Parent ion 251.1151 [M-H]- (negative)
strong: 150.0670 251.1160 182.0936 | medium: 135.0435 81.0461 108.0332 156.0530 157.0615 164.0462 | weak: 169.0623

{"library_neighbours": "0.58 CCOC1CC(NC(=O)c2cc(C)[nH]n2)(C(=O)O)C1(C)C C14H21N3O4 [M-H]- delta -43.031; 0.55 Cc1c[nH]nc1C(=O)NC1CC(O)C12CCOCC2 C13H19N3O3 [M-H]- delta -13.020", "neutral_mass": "252.1222", "formula": "C11H16N4O3", "fragments": "182.0936 C8H12N3O2-, 150.0670 C7H8N3O-, 81.0461 C4H5N2-", "smiles": "COCCN1CN(C(=O)c2cc(C)n[nH]2)CC1=O", "instrument": "Bruker timsTOF Pro 2", "collision_energy": "20 eV", "ccs": "162.8"}
